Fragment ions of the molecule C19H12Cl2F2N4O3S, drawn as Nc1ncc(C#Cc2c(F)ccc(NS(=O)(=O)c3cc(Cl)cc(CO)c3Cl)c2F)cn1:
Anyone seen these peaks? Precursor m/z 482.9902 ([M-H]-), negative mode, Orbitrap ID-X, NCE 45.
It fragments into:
# m/e,Relative intensity [%],Annotation
245.064,100,C12H7F2N4-
399.021,75,
482.989,42,C19H11Cl2F2N4O3S-
383.051,40,
419.027,25,
333.034,19,
353.040,18,
190.967,12,
